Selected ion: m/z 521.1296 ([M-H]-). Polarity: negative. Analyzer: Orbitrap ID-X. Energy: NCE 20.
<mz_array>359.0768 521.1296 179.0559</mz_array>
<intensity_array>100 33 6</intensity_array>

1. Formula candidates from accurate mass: C30H28Cl2O4 (+0.8 ppm), C24H26O13 (-0.9 ppm), C16H24F2N10O4S2 (-4.3 ppm); 289 CHNOPSFCl formulas within 5 ppm
2. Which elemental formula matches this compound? C24H26O13
3. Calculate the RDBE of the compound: 12
4. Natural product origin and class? Shikimates and Phenylpropanoids; Isoflavonoids; Isoflavones
5. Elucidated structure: COc1cc(-c2coc3cc(OC4OC(CO)C(O)C(O)C4O)c(OC)c(O)c3c2=O)cc(O)c1OC
6. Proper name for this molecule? Iridin
7. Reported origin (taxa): Iris domestica, Iris tectorum, Iris pseudopumila, Iris pseudacorus and 9 more
